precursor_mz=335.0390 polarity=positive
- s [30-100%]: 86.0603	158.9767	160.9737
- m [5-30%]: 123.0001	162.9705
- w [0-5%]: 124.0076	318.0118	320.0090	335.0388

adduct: [M+H]+
candidate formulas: C12H7F5N4S (+1.7 ppm), C13H16Cl2N2O2S (+2.3 ppm), C14H11ClN4O2S (+7.8 ppm); 117 CHNOPSFCl formulas within 10 ppm
formula: C13H16Cl2N2O2S
name: 4-(2-{[(2,4-dichlorophenyl)methyl]sulfanyl}acetamido)butanamide
smiles: c1(Cl)ccc(CSCC(=O)NCCCC(N)=O)c(Cl)c1
instrument: Bruker timsTOF Pro 2
collision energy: stepped 20/40/60 eV
ccs: 167.4
